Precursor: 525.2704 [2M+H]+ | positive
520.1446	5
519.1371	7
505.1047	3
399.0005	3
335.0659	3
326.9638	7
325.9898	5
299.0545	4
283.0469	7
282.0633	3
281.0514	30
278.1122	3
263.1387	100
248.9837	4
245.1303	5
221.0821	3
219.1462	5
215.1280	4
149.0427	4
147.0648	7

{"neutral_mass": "262.1317", "formula": "C14H18N2O3", "name": "2-[1-(pyridine-4-carbonyl)azepan-4-yl]acetic acid", "smiles": "O=C(O)CC1CCCN(C(=O)c2ccncc2)CC1", "instrument": "Bruker timsTOF Pro 2", "collision_energy": "stepped 20/40/60 eV", "ccs": "217.7"}
